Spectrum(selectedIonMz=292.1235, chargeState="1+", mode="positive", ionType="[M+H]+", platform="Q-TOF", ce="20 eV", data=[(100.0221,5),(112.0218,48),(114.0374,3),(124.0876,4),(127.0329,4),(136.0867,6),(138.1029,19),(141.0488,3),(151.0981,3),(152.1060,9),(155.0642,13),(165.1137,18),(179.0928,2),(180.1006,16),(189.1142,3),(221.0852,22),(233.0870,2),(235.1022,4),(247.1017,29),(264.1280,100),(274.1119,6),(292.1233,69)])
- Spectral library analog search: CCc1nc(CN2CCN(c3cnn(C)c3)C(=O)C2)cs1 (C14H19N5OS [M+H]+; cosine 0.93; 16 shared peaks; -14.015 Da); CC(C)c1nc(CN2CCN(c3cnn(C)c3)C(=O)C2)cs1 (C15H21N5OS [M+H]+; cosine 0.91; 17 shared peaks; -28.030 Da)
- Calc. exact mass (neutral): 291.1154
- Which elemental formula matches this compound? C13H17N5OS
- Can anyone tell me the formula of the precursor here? C13H18N5OS+
- Key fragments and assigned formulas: 264.1280 C12H18N5S+, 247.1017 C12H15N4S+, 165.1137 C8H13N4+, 138.1029 C7H12N3+, 112.0218 C5H6NS+
- Neutral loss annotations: CO (carbon monoxide) to 264.1280, CH3NO (formamide (or NH3 + CO)) to 247.1017
- Substructures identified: lactam; tertiary amine; piperazine; pyrazole; thiazole
- Output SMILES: Cc1nc(CN2CCN(c3cnn(C)c3)C(=O)C2)cs1
